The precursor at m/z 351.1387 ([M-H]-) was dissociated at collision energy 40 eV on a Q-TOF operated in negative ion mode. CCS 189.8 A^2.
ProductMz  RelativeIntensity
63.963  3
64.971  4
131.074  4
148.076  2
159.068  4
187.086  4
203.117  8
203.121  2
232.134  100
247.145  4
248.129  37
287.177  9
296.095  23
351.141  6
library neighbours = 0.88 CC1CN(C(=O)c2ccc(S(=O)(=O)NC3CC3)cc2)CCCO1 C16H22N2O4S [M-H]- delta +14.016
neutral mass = 352.1457
formula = C17H24N2O4S
fragments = 296.095 C14H18NO4S-, 232.134 C14H18NO2-, 131.074 C9H9N-
smiles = CCN(CC1CCCO1)C(=O)c1ccc(S(=O)(=O)NC2CC2)cc1
